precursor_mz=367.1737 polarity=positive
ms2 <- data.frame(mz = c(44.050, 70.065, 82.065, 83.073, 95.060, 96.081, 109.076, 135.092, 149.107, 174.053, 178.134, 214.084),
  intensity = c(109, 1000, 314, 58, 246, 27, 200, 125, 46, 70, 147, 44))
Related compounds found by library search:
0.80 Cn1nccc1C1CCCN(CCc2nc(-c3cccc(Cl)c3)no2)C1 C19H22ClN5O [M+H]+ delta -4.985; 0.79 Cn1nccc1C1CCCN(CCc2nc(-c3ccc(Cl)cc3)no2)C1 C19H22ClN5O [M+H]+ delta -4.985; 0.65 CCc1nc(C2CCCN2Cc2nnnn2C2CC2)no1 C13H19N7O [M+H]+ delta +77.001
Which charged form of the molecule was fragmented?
[M+H]+
Molecule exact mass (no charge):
366.1667
Possible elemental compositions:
C18H21F3N4O (-0.9 ppm), C21H20F2N4 (+2.2 ppm), C19H26O7 (-3.9 ppm); 31 CHNOPSFCl formulas within 5 ppm
Molecular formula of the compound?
C18H21F3N4O
Annotated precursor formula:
C18H22F3N4O+
Annotate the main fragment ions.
178.134 C10H16N3+, 109.076 C6H9N2+, 95.060 C5H7N2+, 82.065 C5H8N+, 70.065 C4H8N+
Any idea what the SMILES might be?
Cn1nccc1C1CCCN(CC(=O)Nc2cccc(C(F)(F)F)c2)C1
Instrument:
Orbitrap ID-X
Which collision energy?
NCE 60%
